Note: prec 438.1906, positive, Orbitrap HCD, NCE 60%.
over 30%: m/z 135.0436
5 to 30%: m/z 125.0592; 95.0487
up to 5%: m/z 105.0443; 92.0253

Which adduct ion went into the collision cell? [M+H]+
Label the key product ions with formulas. 135.0436 C8H7O2+; 125.0592 C7H9O2+; 95.0487 C6H7O+
Composition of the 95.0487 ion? C6H7O+
Top-ranked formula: C25H27NO6
Please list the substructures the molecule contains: amide, alcohol, methoxy, benzene ring
Structure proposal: COc1ccc(OCC(O)CN(C(=O)c2ccc(OC)cc2)c2ccc(OC)cc2)cc1
